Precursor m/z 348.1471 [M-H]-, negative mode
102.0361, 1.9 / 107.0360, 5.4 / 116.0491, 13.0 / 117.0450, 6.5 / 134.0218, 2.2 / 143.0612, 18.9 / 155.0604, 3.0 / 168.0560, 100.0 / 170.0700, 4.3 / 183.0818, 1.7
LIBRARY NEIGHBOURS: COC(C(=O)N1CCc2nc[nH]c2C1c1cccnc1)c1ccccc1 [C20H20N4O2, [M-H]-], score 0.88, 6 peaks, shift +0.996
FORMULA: C19H19N5O2
GROUPS: amide; methoxy; pyridine; imidazole
SMILES: COc1cccnc1CC(=O)N1CCc2nc[nH]c2C1c1cccnc1
INSTRUMENT: Bruker timsTOF Pro 2
COLLISION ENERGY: 60 eV
CCS: 187.4
